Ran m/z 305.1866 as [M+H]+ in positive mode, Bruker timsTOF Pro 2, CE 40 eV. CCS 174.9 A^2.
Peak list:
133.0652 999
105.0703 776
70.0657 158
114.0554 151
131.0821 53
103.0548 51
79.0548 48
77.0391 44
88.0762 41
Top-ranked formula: C17H24N2O3. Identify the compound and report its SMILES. CC(C)OC1CCN(C(=O)NC2CCOc3ccccc32)C1.
